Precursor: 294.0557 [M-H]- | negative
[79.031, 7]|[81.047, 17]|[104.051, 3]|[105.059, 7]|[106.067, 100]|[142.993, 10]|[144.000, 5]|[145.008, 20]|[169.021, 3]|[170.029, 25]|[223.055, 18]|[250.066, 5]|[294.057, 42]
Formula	C12H13N3O4S
Precursor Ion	C12H12N3O4S-
Fragments	170.029 C7H8NO2S-, 145.008 C4H5N2O2S-, 142.993 C4H3N2O2S-, 106.067 C7H8N-, 81.047 C4H5N2-
Smiles	S(=O)(=O)(Nc1ccc(C)c(C(=O)O)c1)c1cnn(C)c1
Name	2-methyl-5-(1-methyl-1H-pyrazole-4-sulfonamido)benzoic acid
Instrument	Bruker timsTOF Pro 2
Collision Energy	20/40/60 eV combined
Ccs	159.7
